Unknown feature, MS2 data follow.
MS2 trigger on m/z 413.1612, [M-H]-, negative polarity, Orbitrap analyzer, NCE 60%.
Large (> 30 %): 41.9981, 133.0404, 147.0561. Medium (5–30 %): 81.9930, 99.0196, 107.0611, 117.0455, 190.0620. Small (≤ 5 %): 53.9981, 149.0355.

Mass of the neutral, [M-H]- basis: 413.1612 + 1.0073 = 414.1685 Da
73 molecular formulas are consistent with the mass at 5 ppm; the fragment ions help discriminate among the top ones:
C16H26N6O5S -0.2 ppm, 100%
C14H20F2N10O3 -0.8 ppm, 100%
C18H23N8O2P +0.8 ppm, 100%
C24H22N4O3 -1.7 ppm, 100%
Equal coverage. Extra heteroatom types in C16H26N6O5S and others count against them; C24H22N4O3 stands (-1.7 ppm, RDBE 16).
Interpretation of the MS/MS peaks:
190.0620 C9H8N3O2-, loss of C15H13NO
147.0561 C8H7N2O-, loss of C16H14N2O2
133.0404 C7H5N2O-, loss of C17H16N2O2
117.0455 C7H5N2-, loss of C17H16N2O3
107.0611 C6H7N2-, loss of C18H14N2O3
81.9930 C3NO2-, loss of C21H21N3O
41.9981 CNO-, loss of C23H21N3O2; cyanate
Give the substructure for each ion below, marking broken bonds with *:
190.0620 *Nc1cccc(N2C(=O)CNC2=O)c1
133.0404 *NC(=O)Nc1cccc(*)c1
81.9930 *C(=O)CNC(*)=O
The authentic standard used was 1-[3-(2,5-dioxoimidazolidin-1-yl)phenyl]-3-({4'-methyl-[1,1'-biphenyl]-3-yl}methyl)urea, C24H22N4O3, SMILES Cc1ccc(-c2cccc(CNC(=O)Nc3cccc(N4C(=O)CNC4=O)c3)c2)cc1.
